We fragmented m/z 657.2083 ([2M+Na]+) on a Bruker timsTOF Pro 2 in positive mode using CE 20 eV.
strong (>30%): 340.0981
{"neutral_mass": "317.1088", "formula": "C15H13F2N5O"}
